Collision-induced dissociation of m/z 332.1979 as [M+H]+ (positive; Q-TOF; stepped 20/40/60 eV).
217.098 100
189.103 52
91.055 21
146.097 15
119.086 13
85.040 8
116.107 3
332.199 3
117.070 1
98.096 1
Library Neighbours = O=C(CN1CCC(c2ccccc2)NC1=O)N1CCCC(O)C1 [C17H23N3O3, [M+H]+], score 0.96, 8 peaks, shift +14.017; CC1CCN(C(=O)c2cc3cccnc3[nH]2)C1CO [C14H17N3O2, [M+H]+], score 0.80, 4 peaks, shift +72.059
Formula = C18H25N3O3
Groups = amide; alcohol; urea; benzene ring; piperidine
Smiles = OC1CCC(C)N(C(=O)CN2CCC(c3ccccc3)NC2=O)C1
